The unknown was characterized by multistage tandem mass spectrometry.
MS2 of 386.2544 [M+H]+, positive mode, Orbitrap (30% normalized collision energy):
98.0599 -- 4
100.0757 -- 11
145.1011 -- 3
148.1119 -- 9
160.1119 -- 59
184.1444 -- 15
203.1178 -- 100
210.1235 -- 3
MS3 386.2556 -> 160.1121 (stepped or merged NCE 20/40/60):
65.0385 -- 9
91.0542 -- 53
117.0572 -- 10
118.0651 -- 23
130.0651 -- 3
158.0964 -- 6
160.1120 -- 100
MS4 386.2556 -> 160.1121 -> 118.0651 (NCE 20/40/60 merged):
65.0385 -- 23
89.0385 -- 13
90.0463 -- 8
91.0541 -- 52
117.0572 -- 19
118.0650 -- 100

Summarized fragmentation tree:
C21H32N5O2+ -(C10H18N4O2)-> C11H14N+ -(C3H6)-> C8H8N+
{"formula": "C21H31N5O2", "smiles": "O=C(NCc1ccccc1N1CCCC1)N1CCN(C(=O)N2CCCC2)CC1"}
